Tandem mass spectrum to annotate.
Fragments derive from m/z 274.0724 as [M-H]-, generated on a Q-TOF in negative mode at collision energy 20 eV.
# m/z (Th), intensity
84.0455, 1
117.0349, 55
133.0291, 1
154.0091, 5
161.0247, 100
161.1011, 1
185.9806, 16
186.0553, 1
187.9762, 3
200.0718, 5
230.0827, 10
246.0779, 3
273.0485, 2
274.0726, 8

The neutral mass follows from [M-H]- as 274.0724 + 1.0073 = 275.0797 Da.
Formula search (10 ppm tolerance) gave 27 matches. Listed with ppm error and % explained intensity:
C14H13NO5 +1.1 ppm, 86%
C12H15F2NO2S +1.9 ppm, 83%
C12H12F3NO3 +10.0 ppm, 77%
Fragment-based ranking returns C14H13NO5; error = +1.1 ppm, RDBE = 9.
Peak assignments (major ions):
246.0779 C13H12NO4-, loss of carbon monoxide (CO)
230.0827 C13H12NO3-, loss of carbon dioxide (CO2)
200.0718 C12H10NO2-, loss of C2H2O3
117.0349 C8H5O-, loss of C6H7NO4
Annotation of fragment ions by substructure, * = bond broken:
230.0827 *C1COCCN1C(=O)c1coc2ccccc12
117.0349 *c1coc2ccccc12
Final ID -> O=C(O)C1COCCN1C(=O)c1coc2ccccc12 | C14H13NO5
